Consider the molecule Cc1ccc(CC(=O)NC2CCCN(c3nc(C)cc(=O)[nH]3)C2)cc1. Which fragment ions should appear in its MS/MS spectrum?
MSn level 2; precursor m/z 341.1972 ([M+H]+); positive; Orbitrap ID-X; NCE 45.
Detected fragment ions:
  84.0808/180
  105.0699/223
  109.0397/62
  138.0663/226
  164.0819/115
  192.1132/999
  209.1400/23
  216.1386/24
